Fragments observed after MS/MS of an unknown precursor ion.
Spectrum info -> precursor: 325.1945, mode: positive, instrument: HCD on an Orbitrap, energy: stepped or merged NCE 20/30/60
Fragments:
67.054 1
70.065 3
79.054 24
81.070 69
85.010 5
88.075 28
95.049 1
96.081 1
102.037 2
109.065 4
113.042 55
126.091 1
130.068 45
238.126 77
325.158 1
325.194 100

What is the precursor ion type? [M+H]+
Molecular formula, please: C17H28N2O2S
Top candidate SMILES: O=C(NCC1(N2CCOCC2)CCSCC1)C1CC=CCC1
